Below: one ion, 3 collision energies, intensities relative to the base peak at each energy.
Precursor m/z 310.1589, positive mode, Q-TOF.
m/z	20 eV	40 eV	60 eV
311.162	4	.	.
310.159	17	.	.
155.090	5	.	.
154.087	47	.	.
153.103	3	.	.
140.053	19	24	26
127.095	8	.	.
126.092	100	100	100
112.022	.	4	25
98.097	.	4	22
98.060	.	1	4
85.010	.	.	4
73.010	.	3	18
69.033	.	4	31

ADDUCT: [M+H]+
FRAGMENTS: 154.087 C8H12NO2+; 140.053 C7H10NS+; 126.092 C7H12NO+; 112.022 C5H6NS+; 98.097 C6H12N+; 69.033 C4H5O+
FORMULA: C15H23N3O2S
SMILES: CCC(NC(=O)C(CC)N1CCCC1=O)c1ncc(C)s1
